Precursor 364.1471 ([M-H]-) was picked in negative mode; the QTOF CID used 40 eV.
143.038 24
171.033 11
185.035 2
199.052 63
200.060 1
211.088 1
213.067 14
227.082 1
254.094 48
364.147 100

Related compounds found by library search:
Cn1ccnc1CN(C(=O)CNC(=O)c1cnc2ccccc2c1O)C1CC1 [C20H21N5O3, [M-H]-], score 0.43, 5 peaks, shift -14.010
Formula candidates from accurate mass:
C21H20FN3O2 (+1.2 ppm), C11H26F2N3O6P (+4.5 ppm), C10H22F3N5O6 (+5.9 ppm), C12H23F4N3O5 (-8.2 ppm); 75 CHNOPSFCl formulas within 10 ppm
Composition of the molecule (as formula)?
C21H20FN3O2
Substructure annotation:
amide; secondary amine; benzene ring; pyridine; piperazine; aryl fluoride
In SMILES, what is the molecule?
O=C(c1c[nH]c(=O)c2ccccc12)N1CCNC(Cc2ccc(F)cc2)C1
Q: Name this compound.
4-{3-[(4-fluorophenyl)methyl]piperazine-1-carbonyl}-1,2-dihydroisoquinolin-1-one
